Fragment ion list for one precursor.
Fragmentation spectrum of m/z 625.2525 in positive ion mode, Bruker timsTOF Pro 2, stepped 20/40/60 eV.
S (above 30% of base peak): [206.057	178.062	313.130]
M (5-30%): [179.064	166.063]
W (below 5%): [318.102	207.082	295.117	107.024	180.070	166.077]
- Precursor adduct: [2M+H]+
- Mass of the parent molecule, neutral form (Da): 312.1222
- Annotated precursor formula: C32H33N8O6+
- Assign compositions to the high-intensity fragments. 313.130 C16H17N4O3+; 206.057 C9H8N3O3+; 178.062 C8H8N3O2+
- What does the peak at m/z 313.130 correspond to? C16H17N4O3+
- Suggest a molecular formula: C16H16N4O3
- Determine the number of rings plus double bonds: 11
- Detected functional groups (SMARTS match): amide, nitrile, benzene ring, pyrimidine
- Compound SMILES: CCn1cc(C#N)c(=O)n(CC(=O)Nc2ccc(C)cc2)c1=O
